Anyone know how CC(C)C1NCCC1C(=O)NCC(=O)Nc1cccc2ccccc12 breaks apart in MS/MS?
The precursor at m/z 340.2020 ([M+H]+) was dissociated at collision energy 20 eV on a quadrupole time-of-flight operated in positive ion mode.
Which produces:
strong (>30%): 140.108 269.129 340.203
medium (5-30%): 98.061 197.129 255.150
weak (<5%): 169.134 201.103
Ion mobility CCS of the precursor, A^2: 190.3
